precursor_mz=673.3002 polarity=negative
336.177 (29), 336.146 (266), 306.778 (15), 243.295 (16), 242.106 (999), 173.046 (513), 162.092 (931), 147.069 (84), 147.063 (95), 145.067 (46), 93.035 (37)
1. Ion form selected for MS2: [2M-H]-
2. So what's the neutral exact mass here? 337.1539
3. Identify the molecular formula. C18H19N5O2
4. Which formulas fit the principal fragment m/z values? 336.146 C18H18N5O2-; 242.106 C12H12N5O-; 173.046 C8H5N4O-; 162.092 C10H12NO-; 147.069 C7H7N4-
5. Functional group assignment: phenol; urea; benzene ring; pyridine; pyrrolidine
6. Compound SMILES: Cc1nc2ccc(NC(=O)N3CCCC3c3ccc(O)cc3)cn2n1
7. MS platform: Bruker timsTOF Pro 2
8. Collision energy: 60 eV
9. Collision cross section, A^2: 271.0
